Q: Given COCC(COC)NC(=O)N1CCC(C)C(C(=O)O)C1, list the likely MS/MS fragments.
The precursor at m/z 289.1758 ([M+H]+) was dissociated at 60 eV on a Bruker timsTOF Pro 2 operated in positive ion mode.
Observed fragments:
strong (>30%): 98.0971 [C6H12N+]
medium (5-30%): 79.0544 [C6H7+] 81.0704 [C6H9+] 82.0655 [C5H8N+] 96.0813 [C6H10N+] 126.0923 [C7H12NO+] 123.0921 [C7H11N2+] 70.0656 [C4H8N+]
CCS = 162.0
